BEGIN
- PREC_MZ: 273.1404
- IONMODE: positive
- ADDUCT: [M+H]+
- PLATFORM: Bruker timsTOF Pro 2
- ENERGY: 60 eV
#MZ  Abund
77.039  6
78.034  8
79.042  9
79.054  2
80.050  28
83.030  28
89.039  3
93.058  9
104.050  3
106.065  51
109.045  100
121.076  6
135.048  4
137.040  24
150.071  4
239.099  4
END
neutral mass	272.1325
precursor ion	C16H18FN2O+
fragments	137.040 C8H6FO+, 121.076 C7H9N2+, 109.045 C7H6F+, 106.065 C7H8N+, 80.050 C5H6N+, 79.042 C5H5N+, 78.034 C5H4N+, 77.039 C6H5+
diagnostic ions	109.045 = fluorobenzyl, 77.039 = phenyl
formula	C16H17FN2O
rdbe	9
groups	amide, benzene ring, pyridine, aryl fluoride
smiles	Cc1cc(C(=O)N(C)C(C)c2cccnc2)ccc1F
